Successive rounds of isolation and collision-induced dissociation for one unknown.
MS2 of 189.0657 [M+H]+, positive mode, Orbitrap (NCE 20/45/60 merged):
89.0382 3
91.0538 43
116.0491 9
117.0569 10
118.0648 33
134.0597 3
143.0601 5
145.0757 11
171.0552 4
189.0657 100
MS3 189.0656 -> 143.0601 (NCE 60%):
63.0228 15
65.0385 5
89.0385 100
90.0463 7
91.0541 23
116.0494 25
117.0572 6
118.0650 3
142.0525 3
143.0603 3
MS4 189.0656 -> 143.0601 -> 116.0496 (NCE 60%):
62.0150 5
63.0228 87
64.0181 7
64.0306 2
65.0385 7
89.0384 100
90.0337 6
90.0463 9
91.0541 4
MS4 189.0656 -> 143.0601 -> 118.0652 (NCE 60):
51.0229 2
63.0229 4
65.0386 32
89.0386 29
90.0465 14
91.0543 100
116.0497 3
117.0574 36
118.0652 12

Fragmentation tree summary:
C10H9N2O2+ -(CH2O2)-> C9H7N2+ -(CHN)-> C8H6N+
{"formula": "C10H8N2O2", "smiles": "c1(C(=O)O)ccc(-c2cnc[nH]2)cc1", "name": "4-(1H-Imidazol-4-yl)benzoic Acid"}
